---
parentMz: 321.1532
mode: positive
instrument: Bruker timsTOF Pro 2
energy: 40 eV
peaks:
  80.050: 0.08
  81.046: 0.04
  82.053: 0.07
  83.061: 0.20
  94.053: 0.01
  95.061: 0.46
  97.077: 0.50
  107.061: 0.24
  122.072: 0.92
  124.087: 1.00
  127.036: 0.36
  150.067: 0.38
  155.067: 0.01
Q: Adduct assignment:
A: [M+H]+
Q: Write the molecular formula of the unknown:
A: C16H18F2N4O
Q: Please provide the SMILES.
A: CCC(NC(=O)NCc1ccnc(C)n1)c1cc(F)ccc1F
